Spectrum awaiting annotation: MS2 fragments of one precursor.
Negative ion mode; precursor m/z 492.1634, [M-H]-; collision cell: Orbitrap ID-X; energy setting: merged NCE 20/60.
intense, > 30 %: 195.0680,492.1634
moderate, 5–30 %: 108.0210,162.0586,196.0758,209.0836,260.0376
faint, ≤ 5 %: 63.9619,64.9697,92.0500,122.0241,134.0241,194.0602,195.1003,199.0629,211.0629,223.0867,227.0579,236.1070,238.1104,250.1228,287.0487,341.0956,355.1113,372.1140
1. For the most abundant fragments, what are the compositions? 287.0487 C14H11N2O3S-
2. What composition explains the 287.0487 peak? C14H11N2O3S-
3. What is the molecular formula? C23H31N3O5S2
4. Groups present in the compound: amide, sulfonamide, benzene ring, piperidine
5. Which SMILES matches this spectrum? CCN(CC)S(=O)(=O)c1ccc(NC(=O)c2cccc(S(=O)(=O)N3CCC(C)CC3)c2)cc1
